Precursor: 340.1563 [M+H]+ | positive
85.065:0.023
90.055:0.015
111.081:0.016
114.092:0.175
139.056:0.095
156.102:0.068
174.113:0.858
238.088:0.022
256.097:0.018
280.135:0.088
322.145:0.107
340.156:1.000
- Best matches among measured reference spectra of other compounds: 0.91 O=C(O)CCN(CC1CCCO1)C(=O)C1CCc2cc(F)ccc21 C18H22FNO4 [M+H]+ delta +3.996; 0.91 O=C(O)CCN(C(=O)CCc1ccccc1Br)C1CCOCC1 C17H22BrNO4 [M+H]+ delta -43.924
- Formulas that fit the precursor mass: C17H22FNO5 (+2.4 ppm), C7H21ClF3N9O (-5.7 ppm), C14H22N5O3P (+8.8 ppm); 43 CHNOPSFCl formulas within 10 ppm
- What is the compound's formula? C17H22FNO5
- Which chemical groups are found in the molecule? carboxylic acid; amide; methoxy; benzene ring; aryl fluoride
- Proposed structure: COc1ccc(CC(=O)N(CCC(=O)O)CC2CCCO2)cc1F
- Which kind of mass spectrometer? Bruker timsTOF Pro 2
- Energy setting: 20 eV
- CCS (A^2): 178.3
